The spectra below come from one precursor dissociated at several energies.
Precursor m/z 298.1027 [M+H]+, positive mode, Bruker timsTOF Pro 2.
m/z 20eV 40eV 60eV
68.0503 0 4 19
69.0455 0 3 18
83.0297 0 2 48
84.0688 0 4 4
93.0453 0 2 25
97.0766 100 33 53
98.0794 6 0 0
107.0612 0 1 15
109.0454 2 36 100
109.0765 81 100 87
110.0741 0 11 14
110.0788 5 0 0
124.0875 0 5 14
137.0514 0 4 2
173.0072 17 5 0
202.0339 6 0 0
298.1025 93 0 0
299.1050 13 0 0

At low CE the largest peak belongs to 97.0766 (C5H9N2+); by high CE, 109.0454 (C7H6F+) is largest.
Fragments	173.0072 C7H6FO2S+, 109.0765 C6H9N2+, 109.0454 C7H6F+, 97.0766 C5H9N2+
Formula	C13H16FN3O2S
Smiles	Cc1ccc(S(=O)(=O)NCc2c(C)n[nH]c2C)cc1F
